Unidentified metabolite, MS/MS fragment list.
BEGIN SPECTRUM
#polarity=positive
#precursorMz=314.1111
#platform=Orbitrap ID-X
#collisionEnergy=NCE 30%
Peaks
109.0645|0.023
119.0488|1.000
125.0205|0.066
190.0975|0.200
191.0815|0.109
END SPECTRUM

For [M+H]+ the neutral molecule weighs 314.1111 - 1.0073 = 313.1038.
Exam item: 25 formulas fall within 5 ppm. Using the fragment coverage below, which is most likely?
C14H14F3N3O2 0.0 ppm, 100%
C12H11N9O2 +0.8 ppm, 100%
C12H19N5OS2 +2.3 ppm, 92%
C9H12FN9O3 -2.8 ppm, 100%
C10H16N7O3P -4.5 ppm, 100%
C12H11N9O2 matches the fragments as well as C14H14F3N3O2; still, the formula is C14H14F3N3O2 (0.0 ppm, RDBE 8).
Fragment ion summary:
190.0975 C10H12N3O+, loss of C4H3F3O
125.0205 C4H4F3O+, loss of C10H11N3O
The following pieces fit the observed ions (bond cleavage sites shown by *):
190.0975 *NCc1noc(-c2cccc(C)c2)n1
125.0205 *C(=O)CCC(F)(F)F
What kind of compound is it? Organoheterocyclic compounds > Azoles > Oxadiazoles
Best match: Cc1cccc(-c2nc(CNC(=O)CCC(F)(F)F)no2)c1 [C14H14F3N3O2]
